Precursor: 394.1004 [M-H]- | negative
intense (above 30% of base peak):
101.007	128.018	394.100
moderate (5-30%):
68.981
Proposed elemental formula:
C18H22ClN3O3S
Assign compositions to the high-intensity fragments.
128.018 C5H6NOS-, 68.981 C3HS-
Which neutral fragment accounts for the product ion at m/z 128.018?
C13H15ClN2O2
Please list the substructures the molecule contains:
amide, methoxy, tertiary amine, benzene ring, morpholine, thiazole, aryl chloride
Identify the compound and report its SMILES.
COCc1ncsc1C(=O)NCC(c1ccc(Cl)cc1)N1CCOCC1
MS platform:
Bruker timsTOF Pro 2
Which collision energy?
20/40/60 eV combined
Collision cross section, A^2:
195.4
